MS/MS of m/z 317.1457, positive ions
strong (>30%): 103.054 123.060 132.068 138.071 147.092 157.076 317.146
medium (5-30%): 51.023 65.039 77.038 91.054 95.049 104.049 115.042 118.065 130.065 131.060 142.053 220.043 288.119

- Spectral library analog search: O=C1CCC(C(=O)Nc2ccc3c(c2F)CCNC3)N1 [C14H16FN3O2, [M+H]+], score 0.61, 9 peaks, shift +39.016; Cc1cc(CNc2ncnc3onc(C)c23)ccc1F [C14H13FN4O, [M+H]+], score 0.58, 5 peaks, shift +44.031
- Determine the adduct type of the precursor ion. [M+H]+
- Formula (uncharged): C18H18F2N2O
- Best-matching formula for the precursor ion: C18H19F2N2O+
- SMILES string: CC(C(=O)Nc1ccc2c(c1F)CCNC2)c1ccccc1F
- MS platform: Orbitrap ID-X, MSn scans merged into one pseudo-MS2
- Collision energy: merged NCE 20/30/40/45/60
